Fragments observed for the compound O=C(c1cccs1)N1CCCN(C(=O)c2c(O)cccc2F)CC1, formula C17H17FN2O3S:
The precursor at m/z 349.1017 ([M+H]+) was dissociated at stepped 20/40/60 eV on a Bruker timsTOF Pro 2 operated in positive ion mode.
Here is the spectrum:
[82.995|3.6; 83.029|3.1; 110.991|100.0; 112.987|5.0; 127.088|4.3; 139.020|20.3; 168.049|9.0; 211.091|48.2; 213.087|3.1; 265.099|4.6; 349.102|17.6]
